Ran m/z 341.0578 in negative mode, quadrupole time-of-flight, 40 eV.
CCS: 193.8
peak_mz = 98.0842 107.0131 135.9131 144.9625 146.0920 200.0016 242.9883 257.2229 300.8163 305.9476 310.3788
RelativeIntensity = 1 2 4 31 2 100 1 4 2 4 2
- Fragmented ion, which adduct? [M-H]-
- Formula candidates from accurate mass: C14H16Cl2N4O2 (+0.1 ppm), C13H12F6N2S (+7.4 ppm), C10H19F4O4PS (-7.9 ppm), C11H19ClF4O3S (-8.4 ppm), C14H15ClN2O6 (+9.4 ppm); 117 CHNOPSFCl formulas within 10 ppm
- Formula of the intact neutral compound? C14H16Cl2N4O2
- Deduced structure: Cn1cc(NC(=O)N(CCO)Cc2ccc(Cl)c(Cl)c2)cn1
